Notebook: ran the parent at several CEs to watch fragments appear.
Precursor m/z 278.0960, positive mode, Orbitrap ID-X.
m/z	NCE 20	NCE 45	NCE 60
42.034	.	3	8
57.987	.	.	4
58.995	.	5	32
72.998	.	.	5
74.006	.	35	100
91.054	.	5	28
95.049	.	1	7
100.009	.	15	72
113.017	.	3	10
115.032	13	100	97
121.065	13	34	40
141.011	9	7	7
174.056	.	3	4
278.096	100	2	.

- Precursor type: [M+H]+
- Proposed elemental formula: C13H15N3O2S
- Any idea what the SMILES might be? CNc1ncc(C(=O)NCc2cccc(OC)c2)s1
